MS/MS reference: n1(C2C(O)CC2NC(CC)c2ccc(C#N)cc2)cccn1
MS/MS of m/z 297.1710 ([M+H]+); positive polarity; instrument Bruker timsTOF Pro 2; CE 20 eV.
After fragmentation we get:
mz,INTENSITY (%),assignment
86.061,12,C4H8NO+
111.056,8,C5H7N2O+
116.050,100,C8H6N+
136.088,6,C7H10N3+
144.082,66,C10H10N+
154.098,94,C7H12N3O+
211.124,12,C14H15N2+
297.172,52,C17H21N4O+
Collision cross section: 173.6
